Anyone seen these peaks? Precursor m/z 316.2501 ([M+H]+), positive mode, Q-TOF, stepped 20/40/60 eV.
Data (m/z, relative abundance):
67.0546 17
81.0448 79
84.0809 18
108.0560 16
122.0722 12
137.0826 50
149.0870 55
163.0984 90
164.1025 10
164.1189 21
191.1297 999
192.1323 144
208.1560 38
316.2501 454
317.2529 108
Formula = C18H29N5
Fragments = 208.1560 C10H18N5+; 191.1297 C10H15N4+; 163.0984 C8H11N4+; 137.0826 C6H9N4+; 81.0448 C4H5N2+
Smiles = CNc1cc(N2CCCC2CNC2CCC23CCCC3)ncn1
